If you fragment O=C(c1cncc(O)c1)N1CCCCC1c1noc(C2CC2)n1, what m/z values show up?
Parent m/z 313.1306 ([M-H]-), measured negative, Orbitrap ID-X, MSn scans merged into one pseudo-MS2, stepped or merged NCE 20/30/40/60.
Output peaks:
- x: 40.007 | i: 11
- x: 41.014 | i: 14
- x: 41.998 | i: 2
- x: 68.001 | i: 12
- x: 93.022 | i: 30
- x: 94.030 | i: 3
- x: 109.041 | i: 71
- x: 120.045 | i: 2
- x: 160.028 | i: 5
- x: 162.031 | i: 4
- x: 173.036 | i: 5
- x: 175.051 | i: 9
- x: 201.067 | i: 21
- x: 203.082 | i: 100
- x: 286.119 | i: 3
- x: 313.130 | i: 11
